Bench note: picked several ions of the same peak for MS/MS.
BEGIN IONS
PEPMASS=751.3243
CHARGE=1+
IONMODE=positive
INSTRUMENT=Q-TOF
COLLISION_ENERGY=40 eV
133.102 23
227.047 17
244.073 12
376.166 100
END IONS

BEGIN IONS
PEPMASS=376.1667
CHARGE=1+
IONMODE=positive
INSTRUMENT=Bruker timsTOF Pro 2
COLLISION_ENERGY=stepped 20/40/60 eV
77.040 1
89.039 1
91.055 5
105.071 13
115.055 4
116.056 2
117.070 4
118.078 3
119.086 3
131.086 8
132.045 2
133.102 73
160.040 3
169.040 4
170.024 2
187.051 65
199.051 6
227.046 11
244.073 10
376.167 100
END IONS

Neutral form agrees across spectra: 375.1585 from 751.3243 as [2M+H]+, 375.1594 from 376.1667 as [M+H]+.
From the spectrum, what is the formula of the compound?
C22H21N3O3
Fragmentation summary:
from the [2M+H]+ precursor, 376.166 C22H22N3O3+, 244.073 C12H10N3O3+, 227.047 C12H7N2O3+, 133.102 C10H13+
Enter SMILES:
Cc1ccc(C)c(C(C)NC(=O)Cn2cnc3c(oc4ccccc43)c2=O)c1
